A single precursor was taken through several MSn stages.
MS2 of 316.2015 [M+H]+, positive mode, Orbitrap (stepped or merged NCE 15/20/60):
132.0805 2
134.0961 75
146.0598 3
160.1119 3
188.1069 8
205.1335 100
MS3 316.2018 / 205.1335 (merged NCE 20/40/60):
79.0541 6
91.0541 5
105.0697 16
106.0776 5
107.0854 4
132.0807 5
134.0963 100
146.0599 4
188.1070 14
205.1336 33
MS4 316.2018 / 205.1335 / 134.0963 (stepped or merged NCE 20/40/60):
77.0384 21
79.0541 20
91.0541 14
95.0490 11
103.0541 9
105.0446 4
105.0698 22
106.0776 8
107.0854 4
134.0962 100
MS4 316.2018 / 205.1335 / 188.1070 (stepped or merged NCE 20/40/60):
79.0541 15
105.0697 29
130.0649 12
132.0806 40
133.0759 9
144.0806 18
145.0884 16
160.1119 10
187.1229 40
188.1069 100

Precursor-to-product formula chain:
C18H26N3O2+, minus C6H9NO gives C12H17N2O+, minus C3H5NO gives C9H12N+
C18H26N3O2+, minus C6H9NO gives C12H17N2O+, minus H3N gives C12H14NO+
1. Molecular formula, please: C18H25N3O2
2. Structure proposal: Cc1ccc(N2CCC(NC(=O)NC3CCCC3)C2=O)cc1C
3. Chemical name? 1-CYCLOPENTYL-3-[1-(3,4-DIMETHYLPHENYL)-2-OXOPYRROLIDIN-3-YL]UREA
